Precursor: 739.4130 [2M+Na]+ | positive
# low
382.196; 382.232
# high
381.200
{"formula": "C18H26N6O2", "instrument": "Bruker timsTOF Pro 2", "collision_energy": "40 eV", "ccs": "272.5"}
